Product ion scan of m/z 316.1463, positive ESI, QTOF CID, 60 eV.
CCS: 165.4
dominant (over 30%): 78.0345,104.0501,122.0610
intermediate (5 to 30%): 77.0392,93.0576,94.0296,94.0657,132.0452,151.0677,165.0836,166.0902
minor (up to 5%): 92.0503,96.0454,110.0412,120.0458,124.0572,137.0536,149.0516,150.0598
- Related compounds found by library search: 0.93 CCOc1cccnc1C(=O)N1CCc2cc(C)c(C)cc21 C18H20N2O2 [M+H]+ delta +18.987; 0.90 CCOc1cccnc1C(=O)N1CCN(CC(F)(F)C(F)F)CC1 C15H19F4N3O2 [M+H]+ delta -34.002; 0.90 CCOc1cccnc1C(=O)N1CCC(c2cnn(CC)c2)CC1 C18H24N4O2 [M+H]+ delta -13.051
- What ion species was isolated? [M+H]+
- Candidate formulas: C14H19F2N3O3 (-1.3 ppm), C17H18FN3O2 (+2.3 ppm), C17H21N3OS (-4.8 ppm), C20H17N3O (+5.9 ppm), C13H24ClF2NO3 (-7.2 ppm); 34 CHNOPSFCl formulas within 10 ppm
- Based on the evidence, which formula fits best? C17H18FN3O2
- Precursor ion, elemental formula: C17H19FN3O2+
- Substructure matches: amide, aniline nitrogen, benzene ring, pyridine, aryl fluoride
- Proposed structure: CCOc1cccnc1C(=O)N1CCN(C)c2ccc(F)cc21
